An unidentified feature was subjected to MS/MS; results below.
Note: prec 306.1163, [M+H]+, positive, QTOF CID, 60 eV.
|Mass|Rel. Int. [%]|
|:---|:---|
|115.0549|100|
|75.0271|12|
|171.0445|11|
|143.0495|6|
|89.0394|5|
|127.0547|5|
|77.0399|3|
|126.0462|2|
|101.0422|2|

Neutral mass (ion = [M+H]+): 306.1163 - 1.0073 = 305.1090 Da.
A 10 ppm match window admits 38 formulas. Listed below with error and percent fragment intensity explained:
C7H21FN5O3PS +1.1 ppm, 99%
C16H19NO3S +1.5 ppm, 100%
C10H20N5O2PS +4.9 ppm, 92%
C9H16FN7O2S +6.6 ppm, 100%
C14H16FN5S -6.6 ppm, 92%
Tie-break: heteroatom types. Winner C16H19NO3S (+1.5 ppm, RDBE 8); runner-up C9H16FN7O2S needs more element kinds.
With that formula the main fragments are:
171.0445 C11H7O2+, loss of C5H13NOS
143.0495 C10H7O+, loss of C6H13NO2S
127.0547 C10H7+, loss of C6H13NO3S
115.0549 C9H7+, loss of C7H13NO3S
75.0271 C3H7S+, loss of C13H13NO3
Candidate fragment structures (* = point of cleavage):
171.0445 *C(=O)c1occc1-c1ccccc1
143.0495 *c1occc1-c1ccccc1
75.0271 *CC(*)SC
Record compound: N-[4-hydroxy-3-(methylsulfanyl)butan-2-yl]-3-phenylfuran-2-carboxamide [C16H19NO3S] CSC(CO)C(C)NC(=O)c1occc1-c1ccccc1
